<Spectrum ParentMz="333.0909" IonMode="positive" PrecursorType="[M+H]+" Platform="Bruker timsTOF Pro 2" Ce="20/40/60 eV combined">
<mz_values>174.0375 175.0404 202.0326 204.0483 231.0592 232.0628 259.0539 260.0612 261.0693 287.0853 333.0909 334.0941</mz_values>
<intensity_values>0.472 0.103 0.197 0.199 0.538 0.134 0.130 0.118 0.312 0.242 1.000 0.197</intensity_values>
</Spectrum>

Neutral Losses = CH2O2 (formic acid (or H2O + CO)) to 287.0853
Formula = C16H16N2O4S
Smiles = CNC(=O)c1cnc(C=Cc2cccc(OC(C)C(=O)O)c2)s1
